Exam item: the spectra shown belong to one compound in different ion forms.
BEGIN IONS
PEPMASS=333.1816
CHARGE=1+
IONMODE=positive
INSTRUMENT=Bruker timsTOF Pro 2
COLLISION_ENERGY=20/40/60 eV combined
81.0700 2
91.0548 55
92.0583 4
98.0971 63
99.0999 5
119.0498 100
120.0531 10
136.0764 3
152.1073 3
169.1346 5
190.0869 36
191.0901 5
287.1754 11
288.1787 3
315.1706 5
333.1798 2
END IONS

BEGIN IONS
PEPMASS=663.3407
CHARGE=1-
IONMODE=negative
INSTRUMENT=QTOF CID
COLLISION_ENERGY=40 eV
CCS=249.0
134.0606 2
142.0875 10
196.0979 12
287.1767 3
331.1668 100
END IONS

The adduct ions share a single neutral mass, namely 332.1743 from 333.1816 as [M+H]+; 332.1740 from 663.3407 as [2M-H]-.
1. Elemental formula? C18H24N2O4
2. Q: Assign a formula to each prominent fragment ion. from the [2M-H]- precursor, 331.1668 C18H23N2O4-, 287.1767 C17H23N2O2-, 196.0979 C10H14NO3-, 142.0875 C7H12NO2-
3. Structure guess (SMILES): Cc1ccccc1C(=O)NCCC(=O)NC1(C(=O)O)CCCCC1
